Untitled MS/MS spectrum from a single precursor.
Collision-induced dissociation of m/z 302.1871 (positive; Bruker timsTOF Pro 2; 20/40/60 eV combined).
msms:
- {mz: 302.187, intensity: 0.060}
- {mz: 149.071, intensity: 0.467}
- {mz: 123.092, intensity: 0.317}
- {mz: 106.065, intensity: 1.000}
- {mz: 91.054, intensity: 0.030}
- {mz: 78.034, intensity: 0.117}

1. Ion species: [M+H]+
2. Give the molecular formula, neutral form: C17H23N3O2
3. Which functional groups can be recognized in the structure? urea; pyridine
4. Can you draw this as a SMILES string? CC(NC(=O)NCC12CC1COC21CCC1)c1ccccn1
